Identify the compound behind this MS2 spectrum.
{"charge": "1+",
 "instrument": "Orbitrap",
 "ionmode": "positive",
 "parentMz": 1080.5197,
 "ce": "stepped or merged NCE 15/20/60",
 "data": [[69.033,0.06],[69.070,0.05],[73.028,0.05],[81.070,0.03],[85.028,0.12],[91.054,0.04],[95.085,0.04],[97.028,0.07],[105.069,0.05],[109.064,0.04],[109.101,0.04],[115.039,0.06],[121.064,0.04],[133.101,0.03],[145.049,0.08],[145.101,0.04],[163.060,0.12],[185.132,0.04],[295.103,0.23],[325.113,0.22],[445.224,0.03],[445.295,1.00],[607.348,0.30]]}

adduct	[M+NH4]+
formula	C50H78O24
np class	Terpenoids > Steroids > Spirostane steroids
smiles	CC1CCC2(OC1)OC1CC3C4CCC5CC(OC6OC(CO)C(OC7OC(CO)C(O)C(OC8OCC(O)C(O)C8O)C7OC7OC(CO)C(O)C(O)C7O)C(O)C6O)C(O)CC5(C)C4=CC(=O)C3(C)C1C2C
